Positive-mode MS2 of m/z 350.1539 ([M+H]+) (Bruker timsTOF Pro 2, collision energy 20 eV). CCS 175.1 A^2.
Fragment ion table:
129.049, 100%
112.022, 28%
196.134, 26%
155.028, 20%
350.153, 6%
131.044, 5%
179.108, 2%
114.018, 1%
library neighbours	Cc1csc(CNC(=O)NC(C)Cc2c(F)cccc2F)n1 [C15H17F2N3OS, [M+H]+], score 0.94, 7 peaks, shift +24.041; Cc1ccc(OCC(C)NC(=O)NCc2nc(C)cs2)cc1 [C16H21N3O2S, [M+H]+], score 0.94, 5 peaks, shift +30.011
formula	C17H23N3O3S
fragments	196.134 C11H18NO2+; 155.028 C6H7N2OS+; 129.049 C5H9N2S+; 112.022 C5H6NS+
rdbe	8
groups	methoxy, urea, benzene ring, thiazole
smiles	COc1ccc(CCCNC(=O)NCc2nc(C)cs2)cc1OC
